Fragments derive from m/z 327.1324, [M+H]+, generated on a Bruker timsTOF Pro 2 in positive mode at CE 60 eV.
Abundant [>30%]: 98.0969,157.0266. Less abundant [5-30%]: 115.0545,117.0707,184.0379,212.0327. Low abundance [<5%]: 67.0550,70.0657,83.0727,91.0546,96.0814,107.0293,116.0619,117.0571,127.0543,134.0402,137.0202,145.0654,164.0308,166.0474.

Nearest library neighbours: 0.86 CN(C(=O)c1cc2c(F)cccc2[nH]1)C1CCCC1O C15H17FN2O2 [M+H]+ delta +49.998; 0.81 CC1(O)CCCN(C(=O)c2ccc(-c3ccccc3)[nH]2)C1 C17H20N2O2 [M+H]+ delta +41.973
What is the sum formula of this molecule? C16H17F3N2O2
Identify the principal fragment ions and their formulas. 212.0327 C10H5F3NO+; 184.0379 C9H5F3N+; 98.0969 C6H12N+; 70.0657 C4H8N+; 67.0550 C5H7+
What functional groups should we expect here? amide, alcohol, benzene ring, indole, trifluoromethyl
Canonical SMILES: CN(C(=O)c1cc2ccc(C(F)(F)F)cc2[nH]1)C1CCCC1O
